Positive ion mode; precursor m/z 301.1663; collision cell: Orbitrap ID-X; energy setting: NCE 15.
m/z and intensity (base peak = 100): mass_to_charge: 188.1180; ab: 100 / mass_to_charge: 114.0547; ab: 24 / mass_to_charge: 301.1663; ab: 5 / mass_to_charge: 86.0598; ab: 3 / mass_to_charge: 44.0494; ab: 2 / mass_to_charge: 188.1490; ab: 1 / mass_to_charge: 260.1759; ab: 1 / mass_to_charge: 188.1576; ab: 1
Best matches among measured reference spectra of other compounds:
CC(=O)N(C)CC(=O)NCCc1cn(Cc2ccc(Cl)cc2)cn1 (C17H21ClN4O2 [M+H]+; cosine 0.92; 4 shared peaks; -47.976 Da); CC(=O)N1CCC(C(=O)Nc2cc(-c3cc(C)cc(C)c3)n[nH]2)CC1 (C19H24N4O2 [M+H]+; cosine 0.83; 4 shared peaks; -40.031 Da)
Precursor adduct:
[M+H]+
Candidate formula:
C16H20N4O2
Which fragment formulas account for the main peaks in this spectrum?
188.1180 C11H14N3+, 114.0547 C5H8NO2+, 86.0598 C4H8NO+
Resolved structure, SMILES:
CC(=O)N(C)CC(=O)N1CCCc2c1ccc1c2ncn1C
